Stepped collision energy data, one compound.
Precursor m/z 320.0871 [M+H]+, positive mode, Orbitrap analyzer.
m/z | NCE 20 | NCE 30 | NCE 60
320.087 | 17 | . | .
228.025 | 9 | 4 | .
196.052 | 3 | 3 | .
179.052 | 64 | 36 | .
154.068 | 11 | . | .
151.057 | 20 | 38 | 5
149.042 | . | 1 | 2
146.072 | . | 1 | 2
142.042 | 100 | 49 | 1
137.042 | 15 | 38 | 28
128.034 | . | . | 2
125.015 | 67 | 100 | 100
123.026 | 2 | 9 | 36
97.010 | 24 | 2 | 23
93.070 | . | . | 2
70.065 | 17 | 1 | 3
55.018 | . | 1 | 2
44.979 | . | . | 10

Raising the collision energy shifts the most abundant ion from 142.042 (C7H9ClN+) to 125.015 (C7H6Cl+).
{"fragments": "179.052 C10H11OS+, 154.068 C8H12NS+, 151.057 C9H11S+, 142.042 C7H9ClN+, 137.042 C8H9S+, 125.015 C7H6Cl+, 123.026 C7H7S+, 70.065 C4H8N+", "formula": "C17H18ClNOS", "smiles": "Cc1ccc(SCCC(=O)NCc2ccccc2Cl)cc1", "name": "N-(2-chlorobenzyl)-3-[(4-methylphenyl)sulfanyl]propanamide"}
